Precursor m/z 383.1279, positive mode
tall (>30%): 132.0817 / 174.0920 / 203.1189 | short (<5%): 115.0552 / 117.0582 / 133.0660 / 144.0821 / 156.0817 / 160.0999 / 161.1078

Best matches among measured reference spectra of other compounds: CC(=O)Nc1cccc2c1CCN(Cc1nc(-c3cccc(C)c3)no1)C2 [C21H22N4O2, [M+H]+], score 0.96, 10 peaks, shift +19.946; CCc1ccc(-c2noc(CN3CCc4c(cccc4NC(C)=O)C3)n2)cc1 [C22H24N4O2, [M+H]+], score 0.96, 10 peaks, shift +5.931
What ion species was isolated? [M+H]+
Give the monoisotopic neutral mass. 382.1197
Candidate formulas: C20H19ClN4O2 (+2.5 ppm), C9H18F4N6O6 (-4.6 ppm), C12H16FN10O2P (+7.0 ppm); 147 CHNOPSFCl formulas within 10 ppm
Give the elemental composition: C20H19ClN4O2
Loss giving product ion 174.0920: C9H8ClN3O
2D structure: CC(=O)Nc1cccc2c1CCN(Cc1nc(-c3ccc(Cl)cc3)no1)C2
Proposed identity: N-(2-{[3-(4-chlorophenyl)-1,2,4-oxadiazol-5-yl]methyl}-1,2,3,4-tetrahydroisoquinolin-5-yl)acetamide
MS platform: Bruker timsTOF Pro 2
Collision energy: 40 eV
CCS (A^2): 197.9
